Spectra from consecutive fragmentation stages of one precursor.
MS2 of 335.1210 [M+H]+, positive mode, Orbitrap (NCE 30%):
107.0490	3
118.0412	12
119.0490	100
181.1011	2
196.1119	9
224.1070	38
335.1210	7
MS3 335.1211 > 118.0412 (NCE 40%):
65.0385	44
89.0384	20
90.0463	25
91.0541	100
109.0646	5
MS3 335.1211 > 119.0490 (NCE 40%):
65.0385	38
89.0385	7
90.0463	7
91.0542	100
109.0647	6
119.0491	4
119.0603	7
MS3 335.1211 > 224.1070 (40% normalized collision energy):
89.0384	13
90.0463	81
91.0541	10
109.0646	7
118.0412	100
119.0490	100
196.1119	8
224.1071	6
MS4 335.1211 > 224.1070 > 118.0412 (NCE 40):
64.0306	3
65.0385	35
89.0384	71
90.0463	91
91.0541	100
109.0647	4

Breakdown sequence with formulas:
C20H19N2OS+ -(C12H13N2S)-> C8H6O+
C20H19N2OS+ -(C12H12N2S)-> C8H7O+
C20H19N2OS+ -(C5H5NS)-> C15H14NO+ -(C7H8N)-> C8H6O+
What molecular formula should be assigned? C20H18N2OS. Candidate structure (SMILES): Cc1ccc(NC(=O)c2ccc(CSc3ccccn3)cc2)cc1.
